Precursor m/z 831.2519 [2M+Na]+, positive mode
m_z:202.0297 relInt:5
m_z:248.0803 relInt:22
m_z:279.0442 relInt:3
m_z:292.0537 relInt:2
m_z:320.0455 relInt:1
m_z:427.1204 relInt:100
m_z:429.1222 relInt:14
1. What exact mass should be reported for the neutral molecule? 404.1307
2. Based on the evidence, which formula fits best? C22H20N4O2S
3. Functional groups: amide, thioether, benzene ring, furan
4. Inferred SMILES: CN(C(=O)CSc1nnc(-c2ccco2)n1Cc1ccccc1)c1ccccc1
5. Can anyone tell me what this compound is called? 2-{[4-benzyl-5-(furan-2-yl)-4H-1,2,4-triazol-3-yl]sulfanyl}-N-methyl-N-phenylacetamide
6. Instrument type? Bruker timsTOF Pro 2
7. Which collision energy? 60 eV
8. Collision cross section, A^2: 282.2
